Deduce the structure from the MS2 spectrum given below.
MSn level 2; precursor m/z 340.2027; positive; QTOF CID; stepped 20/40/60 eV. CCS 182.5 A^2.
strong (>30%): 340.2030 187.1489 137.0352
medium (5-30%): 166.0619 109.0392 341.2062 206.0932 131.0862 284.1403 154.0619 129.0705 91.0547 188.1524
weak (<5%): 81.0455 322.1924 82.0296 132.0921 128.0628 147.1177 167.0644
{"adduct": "[M+H]+", "formula": "C20H25N3O2", "smiles": "COc1ccc(C(=O)N2CCCC2c2ccc(C(C)(C)C)cc2)nn1"}
